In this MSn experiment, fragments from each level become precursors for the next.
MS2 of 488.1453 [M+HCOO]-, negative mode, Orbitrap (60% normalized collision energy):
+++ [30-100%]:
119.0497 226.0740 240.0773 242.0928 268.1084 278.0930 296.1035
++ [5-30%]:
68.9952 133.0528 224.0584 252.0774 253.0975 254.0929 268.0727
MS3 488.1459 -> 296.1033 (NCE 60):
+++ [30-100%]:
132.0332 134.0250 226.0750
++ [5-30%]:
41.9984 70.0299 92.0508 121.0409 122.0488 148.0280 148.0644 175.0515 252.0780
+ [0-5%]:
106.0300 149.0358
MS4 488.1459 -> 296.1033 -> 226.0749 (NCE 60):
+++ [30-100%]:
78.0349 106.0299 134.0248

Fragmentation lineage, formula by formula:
C26H22N3O7- -(C10H8O4)-> C16H14N3O3- -(C3H4NO)-> C13H10N2O2-
FORMULA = C25H21N3O5
SMILES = CC1Oc2ccc(NC(=O)c3cccc(NC(=O)C4Cc5ccccc5O4)c3)cc2NC1=O
